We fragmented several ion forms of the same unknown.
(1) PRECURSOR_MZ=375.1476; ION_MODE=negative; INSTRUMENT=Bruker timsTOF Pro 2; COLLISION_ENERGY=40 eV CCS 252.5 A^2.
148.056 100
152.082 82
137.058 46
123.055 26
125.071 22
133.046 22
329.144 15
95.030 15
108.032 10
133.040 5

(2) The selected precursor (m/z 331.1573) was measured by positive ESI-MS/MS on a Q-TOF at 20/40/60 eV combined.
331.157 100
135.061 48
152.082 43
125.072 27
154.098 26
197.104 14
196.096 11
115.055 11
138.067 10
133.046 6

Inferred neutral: 330.1494 from 375.1476 as [M+HCOO]-, 330.1500 from 331.1573 as [M+H]+
Formula: C17H19FN4O2
Fragments: from the [M+HCOO]- precursor, 152.082 C7H10N3O-; 148.056 C9H7FN-; 133.046 C9H6F-; 125.071 C6H9N2O-; 123.055 C6H7N2O-
Smiles: Cn1nc(O)c2c1CN(C(=O)NC1CCc3cc(F)ccc31)CC2
